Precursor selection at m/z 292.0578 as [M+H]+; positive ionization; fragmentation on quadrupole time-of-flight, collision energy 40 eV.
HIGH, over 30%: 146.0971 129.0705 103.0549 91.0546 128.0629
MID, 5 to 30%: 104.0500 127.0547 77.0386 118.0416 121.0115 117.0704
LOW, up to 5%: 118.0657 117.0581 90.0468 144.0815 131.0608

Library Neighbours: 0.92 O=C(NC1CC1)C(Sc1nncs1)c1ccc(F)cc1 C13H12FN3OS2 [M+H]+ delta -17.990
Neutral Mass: 291.0500
Candidate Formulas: C9H16ClF2NO3S (-0.8 ppm), C9H10FN3O7 (+0.8 ppm), C13H13N3OS2 (+1.8 ppm), C7H15F2N3O3S2 (-6.1 ppm); 54 CHNOPSFCl formulas within 10 ppm
Formula: C13H13N3OS2
Smiles: s1cnnc1SC(C(=O)NC1CC1)c1ccccc1
